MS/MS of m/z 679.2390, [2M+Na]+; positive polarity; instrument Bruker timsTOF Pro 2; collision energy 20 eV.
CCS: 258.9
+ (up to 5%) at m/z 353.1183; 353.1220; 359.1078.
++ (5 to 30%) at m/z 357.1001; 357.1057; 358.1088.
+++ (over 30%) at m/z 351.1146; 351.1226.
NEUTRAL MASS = 328.1257
FORMULA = C15H21FN2O3S
